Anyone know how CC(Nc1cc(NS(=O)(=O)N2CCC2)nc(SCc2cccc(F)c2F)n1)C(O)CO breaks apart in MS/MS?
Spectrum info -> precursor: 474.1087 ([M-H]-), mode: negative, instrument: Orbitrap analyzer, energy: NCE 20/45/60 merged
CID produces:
mz_array: [57.975, 65.014, 77.965, 91.030, 107.036, 108.056, 133.052, 134.059, 135.023, 135.067, 143.050, 153.066, 159.081, 195.088, 353.087, 474.106]
intensity_array: [5, 9, 5, 3, 3, 3, 17, 12, 7, 3, 3, 7, 4, 11, 3, 100]
label: ["CNS-", null, "NO2S-", null, null, null, null, null, "C3H7N2O2S-", null, null, null, null, null, null, "C18H22F2N5O4S2-"]
